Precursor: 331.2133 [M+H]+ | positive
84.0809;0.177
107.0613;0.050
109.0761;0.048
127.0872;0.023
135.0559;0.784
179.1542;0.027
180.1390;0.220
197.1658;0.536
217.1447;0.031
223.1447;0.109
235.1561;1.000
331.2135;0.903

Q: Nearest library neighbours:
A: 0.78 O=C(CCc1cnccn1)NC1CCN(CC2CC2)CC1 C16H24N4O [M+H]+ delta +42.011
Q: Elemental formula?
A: C18H26N4O2
Q: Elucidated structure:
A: O=C(NC1CCCN(C(=O)C2CCCC2)C1)c1c[nH]nc1C1CC1
Q: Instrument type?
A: Bruker timsTOF Pro 2
Q: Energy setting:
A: 20 eV
Q: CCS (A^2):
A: 180.0
